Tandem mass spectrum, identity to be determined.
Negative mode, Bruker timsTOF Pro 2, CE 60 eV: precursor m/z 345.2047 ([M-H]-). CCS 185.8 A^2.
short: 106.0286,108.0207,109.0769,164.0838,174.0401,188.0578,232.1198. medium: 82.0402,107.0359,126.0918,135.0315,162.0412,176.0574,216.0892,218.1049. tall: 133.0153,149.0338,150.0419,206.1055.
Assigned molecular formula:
C17H26N6O2
Structure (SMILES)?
CCNC(=O)C1CCCN(c2nc3c(cnn3C(C)(C)C)c(=O)[nH]2)C1
